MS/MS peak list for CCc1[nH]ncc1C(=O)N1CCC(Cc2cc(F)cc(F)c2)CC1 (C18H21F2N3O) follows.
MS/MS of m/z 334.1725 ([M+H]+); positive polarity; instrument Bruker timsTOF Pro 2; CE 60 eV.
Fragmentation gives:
68.014;3% "C3H2NO+" | 68.050;5% "C4H6N+" | 69.045;3% "C3H5N2+" | 78.034;3% "C5H4N+" | 80.037;3% | 95.025;3% "C4H3N2O+" | 95.061;23% "C5H7N2+" | 101.020;3% | 101.040;2% | 105.045;2% "C6H5N2+" | 107.029;2% "C7H4F+" | 108.032;17% "C5H4N2O+" | 121.044;3% "C8H6F+" | 123.056;100% "C6H7N2O+" | 127.036;61% "C7H5F2+" | 133.045;10% "C9H6F+" | 141.051;3% "C8H7F2+" | 151.036;4% "C9H5F2+" | 153.051;13% "C9H7F2+" | 167.067;3% "C10H9F2+"
CCS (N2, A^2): 184.9
